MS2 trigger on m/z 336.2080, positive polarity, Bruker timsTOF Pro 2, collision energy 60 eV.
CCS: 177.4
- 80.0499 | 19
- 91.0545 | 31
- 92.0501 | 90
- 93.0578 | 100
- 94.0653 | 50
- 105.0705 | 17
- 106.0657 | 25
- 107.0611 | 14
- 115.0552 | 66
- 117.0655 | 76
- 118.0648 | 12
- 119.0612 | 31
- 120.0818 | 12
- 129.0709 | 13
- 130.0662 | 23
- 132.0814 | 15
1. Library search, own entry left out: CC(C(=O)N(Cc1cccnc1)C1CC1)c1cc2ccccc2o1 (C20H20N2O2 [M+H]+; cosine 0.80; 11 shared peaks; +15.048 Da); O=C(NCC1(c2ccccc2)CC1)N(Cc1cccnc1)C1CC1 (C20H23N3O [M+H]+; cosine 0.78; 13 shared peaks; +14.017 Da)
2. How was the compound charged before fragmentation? [M+H]+
3. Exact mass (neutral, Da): 335.1998
4. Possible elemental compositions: C19H30NO2P (-2.1 ppm), C21H25N3O (+2.9 ppm), C10H25N9O4 (-6.6 ppm); 19 CHNOPSFCl formulas within 10 ppm
5. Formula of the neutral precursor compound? C21H25N3O
6. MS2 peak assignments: 115.0552 C9H7+; 94.0653 C6H8N+; 93.0578 C6H7N+; 92.0501 C6H6N+; 91.0545 C7H7+
7. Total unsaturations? 11
8. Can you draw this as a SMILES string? Cc1ccccc1C1(CNC(=O)N(Cc2cccnc2)C2CC2)CC1
